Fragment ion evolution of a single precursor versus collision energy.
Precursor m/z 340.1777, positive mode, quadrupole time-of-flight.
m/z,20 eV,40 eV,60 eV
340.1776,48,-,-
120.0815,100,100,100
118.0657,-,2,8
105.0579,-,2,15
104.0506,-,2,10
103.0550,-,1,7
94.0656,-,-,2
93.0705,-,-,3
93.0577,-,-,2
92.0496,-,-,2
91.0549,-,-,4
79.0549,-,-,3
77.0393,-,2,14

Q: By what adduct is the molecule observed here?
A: [M+H]+
Q: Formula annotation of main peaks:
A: 120.0815 C8H10N+; 105.0579 C7H7N+; 104.0506 C7H6N+; 77.0393 C6H5+
Q: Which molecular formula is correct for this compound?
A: C18H21N5O2
Q: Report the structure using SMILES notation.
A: Cc1nc(C#N)c(N2CCN(C(=O)CN(C)c3ccccc3)CC2)o1
Q: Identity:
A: 2-methyl-5-(4-{2-[methyl(phenyl)amino]acetyl}piperazin-1-yl)-1,3-oxazole-4-carbonitrile
